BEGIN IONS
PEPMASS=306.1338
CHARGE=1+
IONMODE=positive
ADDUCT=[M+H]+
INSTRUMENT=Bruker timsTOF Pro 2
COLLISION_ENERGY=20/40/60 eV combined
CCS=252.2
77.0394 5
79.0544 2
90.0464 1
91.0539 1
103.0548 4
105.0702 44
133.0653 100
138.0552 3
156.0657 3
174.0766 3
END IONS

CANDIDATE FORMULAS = C16H19NO5 (+0.7 ppm), C17H23NS2 (-2.2 ppm), C9H17ClFN9 (-4.7 ppm), C10H21F2NO7 (-6.8 ppm); 30 CHNOPSFCl formulas within 10 ppm
FORMULA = C16H19NO5
PRECURSOR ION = C16H20NO5+
FRAGMENTS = 133.0653 C9H9O+, 105.0702 C8H9+, 103.0548 C8H7+, 77.0394 C6H5+
SMILES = O=C(NC1CCOc2ccccc21)C1=CC(O)C(O)C(O)C1
NAME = (3R,4S,5R)-N-(3,4-dihydro-2H-1-benzopyran-4-yl)-3,4,5-trihydroxycyclohex-1-ene-1-carboxamide
